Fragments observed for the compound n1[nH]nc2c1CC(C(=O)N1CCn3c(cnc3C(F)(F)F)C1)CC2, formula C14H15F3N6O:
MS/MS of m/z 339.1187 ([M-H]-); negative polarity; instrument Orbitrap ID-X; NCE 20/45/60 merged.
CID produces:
94.0407/39 [C4H4N3-], 120.0564/29 [C6H6N3-], 135.0173/6 [C4H2F3N2-], 148.0514/5 [C7H6N3O-], 150.0671/3 [C7H8N3O-], 191.0938/16 [C9H11N4O-], 319.1124/7 [C14H13F2N6O-], 339.1182/100 [C14H14F3N6O-]
